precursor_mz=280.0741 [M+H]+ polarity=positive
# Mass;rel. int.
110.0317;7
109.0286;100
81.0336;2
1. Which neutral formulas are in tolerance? C9H17ClF3NOS (-1.2 ppm), C14H14ClNO3 (+2.2 ppm), C12H13N3O3S (-3.4 ppm); 40 CHNOPSFCl formulas within 10 ppm
2. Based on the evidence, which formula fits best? C14H14ClNO3
3. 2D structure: COc1cc(Cl)c(C)cc1NC(=O)c1ccc(C)o1
4. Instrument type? Bruker timsTOF Pro 2
5. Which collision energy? 60 eV
6. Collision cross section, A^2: 161.9
